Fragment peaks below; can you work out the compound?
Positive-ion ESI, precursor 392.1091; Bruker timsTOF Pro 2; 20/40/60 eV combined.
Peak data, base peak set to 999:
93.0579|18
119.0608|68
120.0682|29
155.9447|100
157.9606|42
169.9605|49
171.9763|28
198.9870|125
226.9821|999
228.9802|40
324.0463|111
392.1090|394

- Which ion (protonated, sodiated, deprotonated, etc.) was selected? [M+H]+
- neutral_monoisotopic_mass: 391.1008
- Formula, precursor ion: C17H23BrN5O+
- The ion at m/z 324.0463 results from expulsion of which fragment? C5H8
- Anyone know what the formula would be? C17H22BrN5O
- List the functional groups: amide, aniline nitrogen, pyridine, pyrazole, aryl bromide
- Compound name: 5-bromo-N-(1-cyclopentyl-5-methyl-1H-pyrazol-4-yl)-2-(dimethylamino)pyridine-3-carboxamide
- Proposed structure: Cc1c(NC(=O)c2cc(Br)cnc2N(C)C)cnn1C1CCCC1
